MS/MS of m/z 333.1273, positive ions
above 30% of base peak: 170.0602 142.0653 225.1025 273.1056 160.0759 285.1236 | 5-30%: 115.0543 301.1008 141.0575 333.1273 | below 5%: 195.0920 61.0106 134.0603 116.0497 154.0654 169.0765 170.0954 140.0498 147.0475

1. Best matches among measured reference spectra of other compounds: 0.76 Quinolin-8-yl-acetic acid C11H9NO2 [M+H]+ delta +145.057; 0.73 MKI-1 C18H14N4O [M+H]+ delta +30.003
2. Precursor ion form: [M+H]+
3. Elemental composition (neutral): C17H20N2O3S
4. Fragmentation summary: 273.1056 C15H17N2OS+, 225.1025 C14H13N2O+, 170.0602 C11H8NO+, 160.0759 C10H10NO+, 142.0653 C10H8N+
5. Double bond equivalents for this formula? 9
6. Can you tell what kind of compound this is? Organic acids and derivatives > Carboxylic acids and derivatives > Amino acids, peptides, and analogues
7. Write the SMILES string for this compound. COC(=O)C(CCSC)NC(=O)c1cccc(-n2cccc2)c1
8. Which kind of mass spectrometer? Orbitrap ID-X
9. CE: NCE 15/20/60 merged
